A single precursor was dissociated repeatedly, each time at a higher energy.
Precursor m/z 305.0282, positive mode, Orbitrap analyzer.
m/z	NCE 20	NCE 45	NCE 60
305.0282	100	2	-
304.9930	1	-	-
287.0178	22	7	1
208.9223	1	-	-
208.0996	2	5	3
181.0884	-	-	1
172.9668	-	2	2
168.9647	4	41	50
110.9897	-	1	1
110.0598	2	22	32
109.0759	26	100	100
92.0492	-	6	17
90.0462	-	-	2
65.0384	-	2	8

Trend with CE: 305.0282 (C14H14BrN2O+) dominant early, 109.0759 (C6H9N2+) dominant late.
1. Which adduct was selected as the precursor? [M+H]+
2. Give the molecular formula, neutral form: C14H13BrN2O
3. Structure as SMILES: Cc1cccc(NC(=O)Cc2ccc(Br)cc2)n1
